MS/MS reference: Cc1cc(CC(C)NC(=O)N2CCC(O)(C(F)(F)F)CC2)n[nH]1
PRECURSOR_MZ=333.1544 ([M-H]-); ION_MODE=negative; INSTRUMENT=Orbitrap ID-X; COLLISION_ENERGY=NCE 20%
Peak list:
164.082,100(C8H10N3O-)  181.109,10(C8H13N4O-)  41.998,9(CNO-)  263.151,9(C13H19N4O2-)  138.103,5(C7H12N3-)
333.154,5(C14H20F3N4O2-)  112.985,4
